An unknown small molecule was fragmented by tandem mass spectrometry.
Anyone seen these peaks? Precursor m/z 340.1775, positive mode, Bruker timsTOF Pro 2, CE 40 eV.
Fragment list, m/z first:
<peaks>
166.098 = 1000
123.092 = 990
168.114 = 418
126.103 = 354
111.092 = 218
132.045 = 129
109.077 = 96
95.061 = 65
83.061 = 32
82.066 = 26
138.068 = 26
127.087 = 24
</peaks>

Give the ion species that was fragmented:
[M+H]+
Neutral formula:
C18H21N5O2
Structure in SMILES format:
CCc1nn(C)cc1CNC(=O)N1CC(Oc2ccc(C#N)cc2)C1
